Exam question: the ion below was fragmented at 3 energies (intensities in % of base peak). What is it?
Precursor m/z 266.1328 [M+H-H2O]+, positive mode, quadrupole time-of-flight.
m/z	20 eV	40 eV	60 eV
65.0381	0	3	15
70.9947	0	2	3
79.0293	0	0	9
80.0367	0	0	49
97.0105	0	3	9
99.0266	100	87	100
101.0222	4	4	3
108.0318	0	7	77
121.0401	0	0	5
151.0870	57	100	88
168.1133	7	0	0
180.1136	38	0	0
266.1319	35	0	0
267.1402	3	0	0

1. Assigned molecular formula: C13H21N3O2S
2. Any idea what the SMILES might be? CC(C)Cc1cc(C(=O)NCC2(O)CCSC2)[nH]n1
3. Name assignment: N-[(3-hydroxythiolan-3-yl)methyl]-3-(2-methylpropyl)-1H-pyrazole-5-carboxamide
